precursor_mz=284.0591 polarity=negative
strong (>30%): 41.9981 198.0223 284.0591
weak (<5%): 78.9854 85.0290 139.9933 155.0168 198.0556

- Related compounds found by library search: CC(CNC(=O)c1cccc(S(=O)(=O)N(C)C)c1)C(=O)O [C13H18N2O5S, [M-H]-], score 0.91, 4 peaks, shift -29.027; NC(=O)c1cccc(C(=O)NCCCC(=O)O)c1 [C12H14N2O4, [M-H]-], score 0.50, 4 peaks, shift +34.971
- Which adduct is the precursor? [M-H]-
- MONOISOTOPIC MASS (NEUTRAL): 285.0671
- Candidate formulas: C13H8FN5O2 (+0.6 ppm), C12H15NO5S (-2.5 ppm), C16H7N5O (+4.6 ppm); 14 CHNOPSFCl formulas within 5 ppm
- Provide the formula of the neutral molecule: C12H15NO5S
- double_bond_equivalents: 6
- Top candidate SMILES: CC(CNC(=O)c1ccc(S(C)(=O)=O)cc1)C(=O)O
- Instrument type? Orbitrap ID-X
- CE: merged NCE 20/30/60
